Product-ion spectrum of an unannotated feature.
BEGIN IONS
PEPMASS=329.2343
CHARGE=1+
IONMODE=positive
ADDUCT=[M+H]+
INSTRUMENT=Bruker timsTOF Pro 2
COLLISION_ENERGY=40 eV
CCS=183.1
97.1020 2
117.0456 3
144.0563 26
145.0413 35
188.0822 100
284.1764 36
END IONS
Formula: C19H28N4O
Groups: amide; tertiary amine; benzene ring; pyrazole
Smiles: C(CN(CC1CCCCC1)C(=O)c1cccc2cn[nH]c12)N(C)C
Name: N-(cyclohexylmethyl)-N-[2-(dimethylamino)ethyl]-1H-indazole-7-carboxamide
